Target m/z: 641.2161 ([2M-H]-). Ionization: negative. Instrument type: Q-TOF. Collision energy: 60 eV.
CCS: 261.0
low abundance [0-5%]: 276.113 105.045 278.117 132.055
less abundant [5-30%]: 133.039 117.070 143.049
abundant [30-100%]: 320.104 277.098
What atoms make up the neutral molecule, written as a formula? C18H15N3O3. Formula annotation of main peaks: 320.104 C18H14N3O3-; 133.039 C7H5N2O-; 117.070 C9H9-. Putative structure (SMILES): c1ccccc1C1CC1C(=O)Nc1ccc(-c2noc(=O)[nH]2)cc1.
